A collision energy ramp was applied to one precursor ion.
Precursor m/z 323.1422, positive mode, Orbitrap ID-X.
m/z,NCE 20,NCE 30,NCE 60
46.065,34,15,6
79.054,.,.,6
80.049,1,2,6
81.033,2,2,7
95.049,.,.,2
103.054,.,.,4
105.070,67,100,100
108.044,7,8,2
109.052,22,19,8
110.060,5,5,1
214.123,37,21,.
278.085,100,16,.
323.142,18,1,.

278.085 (C14H16NO3S+) dominates at low energy and 105.070 (C8H9+) at high energy.
- Selected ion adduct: [M+H]+
- Propose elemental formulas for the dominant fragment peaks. 278.085 C14H16NO3S+; 109.052 C6H7NO+; 105.070 C8H9+; 46.065 C2H8N+
- Formula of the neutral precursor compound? C16H22N2O3S
- Best-matching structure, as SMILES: CN(C)C(CNS(=O)(=O)CCc1ccccc1)c1ccco1
